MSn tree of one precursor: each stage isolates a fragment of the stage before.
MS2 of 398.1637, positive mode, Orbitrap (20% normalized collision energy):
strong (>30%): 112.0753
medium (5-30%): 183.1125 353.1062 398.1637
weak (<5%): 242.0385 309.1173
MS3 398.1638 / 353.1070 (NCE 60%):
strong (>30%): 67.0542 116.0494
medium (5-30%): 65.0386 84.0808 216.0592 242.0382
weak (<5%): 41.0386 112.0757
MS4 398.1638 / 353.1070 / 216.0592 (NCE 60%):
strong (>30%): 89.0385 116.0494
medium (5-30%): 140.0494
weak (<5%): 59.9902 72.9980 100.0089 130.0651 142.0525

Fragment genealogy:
C20H24N5O2S+, minus C2H7N gives C18H17N4O2S+, minus C7H7NO2 gives C11H10N3S+
adduct: [M+H]+
formula: C20H23N5O2S
smiles: CN(C)C(=O)N1CCC(C(=O)Nc2ncc(Cc3ccc(C#N)cc3)s2)CC1
